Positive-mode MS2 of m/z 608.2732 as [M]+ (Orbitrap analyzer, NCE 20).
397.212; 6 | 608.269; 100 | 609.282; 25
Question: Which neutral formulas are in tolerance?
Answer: C33H40N2O9 (+0.6 ppm), C33H42FN4O2PS (-2.1 ppm), C26H45N2O12P (+4.5 ppm); 275 CHNOPSFCl formulas within 5 ppm
Question: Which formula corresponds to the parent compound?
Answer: C33H40N2O9
Question: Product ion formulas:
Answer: 397.212 C23H29N2O4+
Question: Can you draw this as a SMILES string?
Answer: O(C)c1c(OC)cc(C(=O)OC2CC3CN4CCc5c([nH]c6cc(OC)ccc56)C4CC3C(C(=O)OC)C2OC)cc1OC
Question: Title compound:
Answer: reserpine
Question: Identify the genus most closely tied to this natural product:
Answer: Rauvolfia
